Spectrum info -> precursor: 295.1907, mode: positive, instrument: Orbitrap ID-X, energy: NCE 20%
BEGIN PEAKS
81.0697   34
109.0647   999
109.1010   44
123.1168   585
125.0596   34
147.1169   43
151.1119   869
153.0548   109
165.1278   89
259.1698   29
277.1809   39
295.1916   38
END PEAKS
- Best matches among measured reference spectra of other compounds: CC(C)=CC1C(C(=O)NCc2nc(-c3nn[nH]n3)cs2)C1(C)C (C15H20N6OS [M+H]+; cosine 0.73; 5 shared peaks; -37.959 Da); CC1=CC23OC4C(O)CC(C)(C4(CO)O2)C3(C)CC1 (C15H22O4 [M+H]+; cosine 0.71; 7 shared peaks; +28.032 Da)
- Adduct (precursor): [M+H]+
- Formula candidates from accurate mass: C17H26O4 (+1.1 ppm), C10H26N6O2S (-1.3 ppm), C14H27FO5 (-2.8 ppm), C11H27N4O3P (+4.6 ppm); 8 CHNOPSFCl formulas within 5 ppm
- Give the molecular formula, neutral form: C17H26O4
